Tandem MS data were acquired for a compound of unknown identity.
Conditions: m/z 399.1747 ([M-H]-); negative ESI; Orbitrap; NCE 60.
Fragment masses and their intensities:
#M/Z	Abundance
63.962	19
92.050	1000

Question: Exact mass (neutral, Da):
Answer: 400.1821
Question: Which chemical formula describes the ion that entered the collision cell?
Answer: C22H27N2O3S-
Question: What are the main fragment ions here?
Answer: 92.050 C6H6N-
Question: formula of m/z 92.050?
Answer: C6H6N-
Question: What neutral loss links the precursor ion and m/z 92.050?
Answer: C16H21NO3S
Question: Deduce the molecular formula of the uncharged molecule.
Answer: C22H28N2O3S
Question: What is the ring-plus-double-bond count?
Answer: 10
Question: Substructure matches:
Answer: sulfone, urea, benzene ring
Question: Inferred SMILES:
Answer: CC(C)(C)c1ccc(CN(C(=O)Nc2ccccc2)C2CCS(=O)(=O)C2)cc1
